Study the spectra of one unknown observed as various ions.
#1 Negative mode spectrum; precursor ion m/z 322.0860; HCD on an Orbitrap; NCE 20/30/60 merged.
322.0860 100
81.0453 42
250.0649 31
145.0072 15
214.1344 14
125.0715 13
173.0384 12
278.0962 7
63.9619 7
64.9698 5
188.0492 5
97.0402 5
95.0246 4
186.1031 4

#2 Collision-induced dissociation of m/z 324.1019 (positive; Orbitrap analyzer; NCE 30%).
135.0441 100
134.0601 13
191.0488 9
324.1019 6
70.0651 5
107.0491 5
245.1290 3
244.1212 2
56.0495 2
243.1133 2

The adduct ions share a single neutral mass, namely 323.0933 from 322.0860 as [M-H]-, 323.0946 from 324.1019 as [M+H]+.
Determine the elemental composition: C14H17N3O4S
Which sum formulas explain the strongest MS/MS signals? from the [M-H]- precursor, 278.0962 C13H16N3O2S-, 250.0649 C11H12N3O2S-, 173.0384 C6H9N2O2S-, 145.0072 C4H5N2O2S-, 81.0453 C4H5N2-
Give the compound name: 4-[(1-ethyl-2-methyl-1H-imidazole-4-sulfonamido)methyl]benzoic acid
What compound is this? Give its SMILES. N(Cc1ccc(C(=O)O)cc1)S(=O)(=O)c1cn(CC)c(C)n1
